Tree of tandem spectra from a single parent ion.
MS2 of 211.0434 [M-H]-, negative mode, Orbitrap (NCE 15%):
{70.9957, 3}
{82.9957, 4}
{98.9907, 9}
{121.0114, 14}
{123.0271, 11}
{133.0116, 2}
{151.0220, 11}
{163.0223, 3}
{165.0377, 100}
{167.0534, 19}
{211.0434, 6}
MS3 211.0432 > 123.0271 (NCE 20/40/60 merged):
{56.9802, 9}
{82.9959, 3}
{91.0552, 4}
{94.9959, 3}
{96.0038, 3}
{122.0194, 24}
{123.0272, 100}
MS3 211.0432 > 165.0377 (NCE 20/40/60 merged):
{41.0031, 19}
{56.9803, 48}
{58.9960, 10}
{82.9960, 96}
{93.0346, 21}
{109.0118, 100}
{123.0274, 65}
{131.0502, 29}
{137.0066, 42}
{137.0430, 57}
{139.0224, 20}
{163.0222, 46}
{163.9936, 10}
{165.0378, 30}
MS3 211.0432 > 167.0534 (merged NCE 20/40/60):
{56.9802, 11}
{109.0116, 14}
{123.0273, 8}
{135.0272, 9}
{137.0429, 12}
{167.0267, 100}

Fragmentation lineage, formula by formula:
C10H11O3S- -(C3H4O3)-> C7H7S-
C10H11O3S- -(CH2O2)-> C9H9OS-
C10H11O3S- -(CO2)-> C9H11OS-
Formula	C10H12O3S
Smiles	C1CC(C(=O)O)(c2cccs2)CCO1
